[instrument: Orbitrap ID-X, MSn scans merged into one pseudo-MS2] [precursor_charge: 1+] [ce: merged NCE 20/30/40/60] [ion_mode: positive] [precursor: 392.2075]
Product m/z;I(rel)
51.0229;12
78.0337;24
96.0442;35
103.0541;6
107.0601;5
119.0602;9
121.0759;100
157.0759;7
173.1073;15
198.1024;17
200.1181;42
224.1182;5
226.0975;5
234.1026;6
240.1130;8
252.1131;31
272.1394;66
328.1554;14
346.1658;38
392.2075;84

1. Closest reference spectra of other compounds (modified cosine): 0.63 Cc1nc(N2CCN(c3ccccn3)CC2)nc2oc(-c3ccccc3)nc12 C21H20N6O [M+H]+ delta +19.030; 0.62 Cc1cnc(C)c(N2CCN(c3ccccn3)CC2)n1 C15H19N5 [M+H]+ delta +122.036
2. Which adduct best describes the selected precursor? [M+H]+
3. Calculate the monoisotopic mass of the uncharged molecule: 391.2008
4. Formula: C22H25N5O2
5. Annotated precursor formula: C22H26N5O2+
6. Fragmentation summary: 346.1658 C20H20N5O+; 272.1394 C15H18N3O2+; 252.1131 C15H14N3O+; 200.1181 C12H14N3+; 198.1024 C12H12N3+; 173.1073 C11H13N2+; 121.0759 C7H9N2+; 78.0337 C5H4N+
7. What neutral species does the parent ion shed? C2H6O (ethanol) to 346.1658
8. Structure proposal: CCOC(=O)c1nc2cc(C)c(C)cc2nc1N1CCN(c2ccccn2)CC1
9. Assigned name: ETHYL 6,7-DIMETHYL-3-[4-(PYRIDIN-2-YL)PIPERAZIN-1-YL]QUINOXALINE-2-CARBOXYLATE
